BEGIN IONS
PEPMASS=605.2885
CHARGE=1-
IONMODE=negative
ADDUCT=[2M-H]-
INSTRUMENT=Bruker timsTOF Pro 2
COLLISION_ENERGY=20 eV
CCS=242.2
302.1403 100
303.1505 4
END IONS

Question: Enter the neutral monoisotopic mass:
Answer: 303.1471
Question: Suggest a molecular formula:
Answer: C17H21NO4
